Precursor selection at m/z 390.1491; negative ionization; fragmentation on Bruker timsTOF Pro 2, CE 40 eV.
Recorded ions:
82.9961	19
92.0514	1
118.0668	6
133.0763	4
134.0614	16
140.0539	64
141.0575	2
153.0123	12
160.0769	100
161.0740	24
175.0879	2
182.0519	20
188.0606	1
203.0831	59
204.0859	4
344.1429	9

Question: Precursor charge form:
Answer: [M+HCOO]-
Question: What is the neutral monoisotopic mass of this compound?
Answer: 345.1511
Question: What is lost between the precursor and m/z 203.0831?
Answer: C8H13NO2S
Question: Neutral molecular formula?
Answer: C18H23N3O2S
Question: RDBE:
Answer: 9
Question: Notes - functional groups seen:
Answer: amide; urea; benzene ring; thiophene
Question: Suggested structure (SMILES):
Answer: CCN(Cc1cccs1)C(=O)NC(C)c1cccc(NC(C)=O)c1
Question: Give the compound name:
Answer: N-{3-[1-({ethyl[(thiophen-2-yl)methyl]carbamoyl}amino)ethyl]phenyl}acetamide
